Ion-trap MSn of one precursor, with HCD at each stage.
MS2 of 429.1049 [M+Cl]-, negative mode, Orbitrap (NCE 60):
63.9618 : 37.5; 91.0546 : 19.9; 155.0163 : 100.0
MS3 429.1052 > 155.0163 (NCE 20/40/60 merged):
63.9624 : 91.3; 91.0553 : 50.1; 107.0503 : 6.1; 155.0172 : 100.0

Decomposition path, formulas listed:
C22H22ClN2O3S- -(C15H15ClN2O)-> C7H7O2S-
Formula	C22H22N2O3S
Smiles	Cc1ccc(COc2cccc(C=NNS(=O)(=O)c3ccc(C)cc3)c2)cc1
